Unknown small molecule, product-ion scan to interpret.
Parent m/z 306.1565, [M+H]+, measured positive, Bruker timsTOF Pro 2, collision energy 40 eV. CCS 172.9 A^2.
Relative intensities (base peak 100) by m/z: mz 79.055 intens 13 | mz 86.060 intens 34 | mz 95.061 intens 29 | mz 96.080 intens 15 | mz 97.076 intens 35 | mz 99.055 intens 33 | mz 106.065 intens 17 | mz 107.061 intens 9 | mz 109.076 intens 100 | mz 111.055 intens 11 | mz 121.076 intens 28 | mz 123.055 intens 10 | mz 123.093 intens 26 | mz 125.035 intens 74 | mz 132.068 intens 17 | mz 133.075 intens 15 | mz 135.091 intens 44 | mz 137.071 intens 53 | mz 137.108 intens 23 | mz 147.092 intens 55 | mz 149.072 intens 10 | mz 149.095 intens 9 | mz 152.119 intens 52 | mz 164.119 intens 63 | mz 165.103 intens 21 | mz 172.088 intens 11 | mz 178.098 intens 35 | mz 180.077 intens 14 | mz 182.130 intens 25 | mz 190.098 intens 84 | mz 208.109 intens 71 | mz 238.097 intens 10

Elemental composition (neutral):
C14H19N5O3
Identify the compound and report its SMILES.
Cc1conc1NC(=O)NC1CCOC1c1cnn(C)c1C
